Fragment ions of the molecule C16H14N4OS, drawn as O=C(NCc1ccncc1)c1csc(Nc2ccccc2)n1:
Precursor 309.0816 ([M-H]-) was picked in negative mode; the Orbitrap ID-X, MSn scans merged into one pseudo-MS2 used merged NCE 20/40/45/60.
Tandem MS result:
Strong (> 30 %): 309.0806 [C16H13N4OS-],117.0458 [C7H5N2-]
Medium (5–30 %): 175.0331 [C9H7N2S-],141.0455,64.0065,41.0144,40.0188 [C2H2N-]
Weak (≤ 5 %): 174.0668,133.0400 [C7H5N2O-]
